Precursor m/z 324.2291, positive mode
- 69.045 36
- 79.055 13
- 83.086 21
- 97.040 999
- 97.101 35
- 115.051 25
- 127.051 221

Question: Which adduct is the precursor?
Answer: [M+H]+
Question: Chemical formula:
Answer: C17H29N3O3
Question: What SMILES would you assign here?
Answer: Cc1noc(COCC(=O)NC2CCCC(C(C)(C)C)CC2)n1
Question: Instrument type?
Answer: Bruker timsTOF Pro 2
Question: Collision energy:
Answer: 60 eV
Question: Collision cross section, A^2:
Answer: 188.2
